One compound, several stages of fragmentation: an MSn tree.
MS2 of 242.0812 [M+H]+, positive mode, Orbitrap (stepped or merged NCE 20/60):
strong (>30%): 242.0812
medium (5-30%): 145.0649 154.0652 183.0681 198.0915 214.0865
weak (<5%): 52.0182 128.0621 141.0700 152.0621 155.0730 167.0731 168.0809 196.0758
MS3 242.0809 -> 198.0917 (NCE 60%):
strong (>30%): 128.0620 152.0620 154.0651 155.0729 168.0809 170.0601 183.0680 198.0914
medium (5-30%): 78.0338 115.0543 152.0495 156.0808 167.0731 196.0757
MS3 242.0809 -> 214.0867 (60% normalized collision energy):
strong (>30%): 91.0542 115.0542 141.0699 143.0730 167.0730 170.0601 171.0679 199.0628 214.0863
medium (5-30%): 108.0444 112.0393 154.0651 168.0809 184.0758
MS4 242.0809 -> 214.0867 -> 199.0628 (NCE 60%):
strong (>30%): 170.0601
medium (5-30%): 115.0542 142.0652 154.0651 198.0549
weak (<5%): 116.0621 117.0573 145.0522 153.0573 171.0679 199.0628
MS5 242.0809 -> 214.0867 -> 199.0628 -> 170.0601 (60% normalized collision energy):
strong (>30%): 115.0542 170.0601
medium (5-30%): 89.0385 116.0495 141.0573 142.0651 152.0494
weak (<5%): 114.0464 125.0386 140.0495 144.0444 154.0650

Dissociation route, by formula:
C14H12NO3+ -(CO2)-> C13H12NO+
C14H12NO3+ -(CO)-> C13H12NO2+ -(CH3)-> C12H9NO2+ -(CHO)-> C11H8NO+
formula: C14H11NO3
name: 5-(2,3-dihydro-1-benzofuran-5-yl)pyridine-3-carboxylic acid
smiles: O=C(O)c1cncc(-c2ccc3c(c2)CCO3)c1
